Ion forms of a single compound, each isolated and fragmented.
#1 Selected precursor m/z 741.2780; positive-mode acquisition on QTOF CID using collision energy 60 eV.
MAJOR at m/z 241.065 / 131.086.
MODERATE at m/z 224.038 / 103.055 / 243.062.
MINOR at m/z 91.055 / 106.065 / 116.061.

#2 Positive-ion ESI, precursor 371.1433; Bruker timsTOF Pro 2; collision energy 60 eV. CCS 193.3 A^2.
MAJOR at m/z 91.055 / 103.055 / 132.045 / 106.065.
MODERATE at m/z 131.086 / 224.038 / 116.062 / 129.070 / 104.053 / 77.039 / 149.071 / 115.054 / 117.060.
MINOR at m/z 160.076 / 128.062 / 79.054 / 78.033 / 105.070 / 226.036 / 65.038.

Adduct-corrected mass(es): 370.1354 from 741.2780 as [2M+H]+, 370.1360 from 371.1433 as [M+H]+.
- Give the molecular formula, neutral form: C20H22N2O3S
- Formula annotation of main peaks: from the [M+H]+ precursor, 132.045 C8H6NO+; 131.086 C10H11+; 106.065 C7H8N+; 103.055 C8H7+; 91.055 C7H7+
- Proposed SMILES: O=C(NC1(c2ccccc2)CCC1)c1ccc(N2CCCS2(=O)=O)cc1
